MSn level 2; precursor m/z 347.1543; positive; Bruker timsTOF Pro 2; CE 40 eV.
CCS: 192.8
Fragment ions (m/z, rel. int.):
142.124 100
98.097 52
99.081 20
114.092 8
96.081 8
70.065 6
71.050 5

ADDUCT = [M+H]+
NEUTRAL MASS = 346.1463
PRECURSOR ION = C17H23N4O2S+
FRAGMENTS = 142.124 C8H16NO+, 114.092 C6H12NO+, 99.081 C6H11O+, 98.097 C6H12N+, 96.081 C6H10N+
FORMULA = C17H22N4O2S
RDBE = 9
GROUPS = amide, tertiary amine, benzene ring, piperidine
SMILES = CCOC1CCN(Cc2nnc(C(=O)Nc3ccccc3)s2)CC1
